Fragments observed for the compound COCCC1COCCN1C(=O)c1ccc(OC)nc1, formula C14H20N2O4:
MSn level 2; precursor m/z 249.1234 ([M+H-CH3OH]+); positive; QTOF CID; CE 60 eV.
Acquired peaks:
65.027 6 C4H3N+
66.011 8 C4H2O+
68.049 16 C4H6N+
74.013 3
78.034 4 C5H4N+
79.019 10 C5H3O+
80.049 22 C5H6N+
81.032 9 C5H5O+
82.027 4 C4H4NO+
92.048 4 C6H6N+
93.021 100 C5H3NO+
95.013 94 C5H3O2+
108.045 81 C6H6NO+
136.040 68 C7H6NO2+
Collision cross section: 152.6
